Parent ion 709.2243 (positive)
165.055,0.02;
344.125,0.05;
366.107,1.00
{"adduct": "[2M+Na]+", "neutral_mass": "343.1168", "formula": "C17H17N3O5", "fragments": "366.107 C17H17N3NaO5+", "rdbe": "11", "smiles": "COc1ccc(C(=O)OCCn2nc3ccccn3c2=O)c(OC)c1", "instrument": "Bruker timsTOF Pro 2", "collision_energy": "20 eV", "ccs": "255.7"}
